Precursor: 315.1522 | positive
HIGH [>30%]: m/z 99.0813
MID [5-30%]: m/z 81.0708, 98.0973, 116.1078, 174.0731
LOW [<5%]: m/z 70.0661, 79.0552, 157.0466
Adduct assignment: [M+H]+
Give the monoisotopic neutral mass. 314.1442
Neutral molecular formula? C15H20F2N2O3
Determine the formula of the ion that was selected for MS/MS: C15H21F2N2O3+
Structure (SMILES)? CC(NC(=O)NCCOc1ccc(F)cc1F)C1CCCO1
Instrument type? Bruker timsTOF Pro 2
Energy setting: 40 eV
Collision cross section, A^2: 168.9
